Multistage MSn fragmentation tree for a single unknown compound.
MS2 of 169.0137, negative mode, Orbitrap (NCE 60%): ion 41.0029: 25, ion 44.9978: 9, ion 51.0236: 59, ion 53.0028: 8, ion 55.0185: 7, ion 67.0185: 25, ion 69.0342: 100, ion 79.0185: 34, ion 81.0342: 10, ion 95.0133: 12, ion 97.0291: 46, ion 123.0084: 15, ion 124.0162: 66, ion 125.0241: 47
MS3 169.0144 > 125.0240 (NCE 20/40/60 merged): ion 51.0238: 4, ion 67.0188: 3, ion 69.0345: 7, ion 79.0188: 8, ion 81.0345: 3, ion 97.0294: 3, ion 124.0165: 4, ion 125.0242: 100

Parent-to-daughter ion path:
C7H5O5- -(CO2)-> C6H5O3-
{"adduct": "[M-H]-", "formula": "C7H6O5", "class": "Benzenoids > Benzene and substituted derivatives > Benzoic acids and derivatives", "smiles": "Oc1cc(C(=O)O)cc(O)c1O", "name": "Gallic acid"}
